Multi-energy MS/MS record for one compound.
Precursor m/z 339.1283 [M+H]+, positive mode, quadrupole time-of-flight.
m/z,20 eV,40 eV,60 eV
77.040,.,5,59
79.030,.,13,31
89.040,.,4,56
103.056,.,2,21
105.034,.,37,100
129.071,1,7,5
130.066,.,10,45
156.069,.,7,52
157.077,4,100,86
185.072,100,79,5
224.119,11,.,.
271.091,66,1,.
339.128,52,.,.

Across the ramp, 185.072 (C11H9N2O+) is the base peak at the low end and 105.034 (C7H5O+) at the high end.
Q: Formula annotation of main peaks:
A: 271.091 C15H15N2OS+, 224.119 C14H14N3+, 185.072 C11H9N2O+, 157.077 C10H9N2+, 156.069 C10H8N2+, 130.066 C9H8N+, 105.034 C7H5O+, 103.056 C8H7+
Q: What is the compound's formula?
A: C18H18N4OS
Q: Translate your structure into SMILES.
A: Cc1csc(N(C(=O)c2ccc(Cn3cccn3)cc2)C2CC2)n1
Q: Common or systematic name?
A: N-cyclopropyl-N-(4-methyl-1,3-thiazol-2-yl)-4-[(1H-pyrazol-1-yl)methyl]benzamide
